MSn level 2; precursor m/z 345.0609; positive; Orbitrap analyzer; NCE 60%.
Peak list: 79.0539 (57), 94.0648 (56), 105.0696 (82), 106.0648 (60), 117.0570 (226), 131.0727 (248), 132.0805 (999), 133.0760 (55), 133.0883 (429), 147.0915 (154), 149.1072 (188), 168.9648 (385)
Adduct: [M+H]+
Neutral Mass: 344.0524
Fragments: 168.9648 C7H6Br+; 133.0883 C9H11N+; 132.0805 C9H10N+
Formula: C17H17BrN2O
Groups: amide, benzene ring, pyridine, aryl bromide
Name: 2-(4-bromophenyl)-N-[(6-cyclopropylpyridin-3-yl)methyl]acetamide
Smiles: O=C(Cc1ccc(Br)cc1)NCc1ccc(C2CC2)nc1
